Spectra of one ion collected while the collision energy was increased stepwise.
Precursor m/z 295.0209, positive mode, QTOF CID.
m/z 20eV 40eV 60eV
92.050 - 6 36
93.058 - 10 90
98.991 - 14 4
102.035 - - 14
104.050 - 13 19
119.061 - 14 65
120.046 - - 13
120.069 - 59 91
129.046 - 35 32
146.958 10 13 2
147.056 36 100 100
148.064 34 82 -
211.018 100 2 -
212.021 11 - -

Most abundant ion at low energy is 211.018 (C8H7N2O3S+); at high energy it is 147.056 (C8H7N2O+).
How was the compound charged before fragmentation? [M+H]+. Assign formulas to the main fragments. 211.018 C8H7N2O3S+, 148.064 C8H8N2O+, 147.056 C8H7N2O+, 146.958 C4H3O2S2+, 129.046 C8H5N2+, 120.069 C7H8N2+, 120.046 C7H6NO+, 119.061 C7H7N2+. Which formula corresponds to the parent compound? C12H10N2O3S2. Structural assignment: c1ccsc1S(=O)(=O)Nc1cccc2c1C(=O)NC2. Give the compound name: N-(3-oxo-2,3-dihydro-1H-isoindol-4-yl)thiophene-2-sulfonamide.
